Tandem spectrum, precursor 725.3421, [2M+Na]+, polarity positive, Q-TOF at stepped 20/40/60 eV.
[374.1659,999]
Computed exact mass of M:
351.1758
Write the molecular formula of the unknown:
C18H23F2N3O2
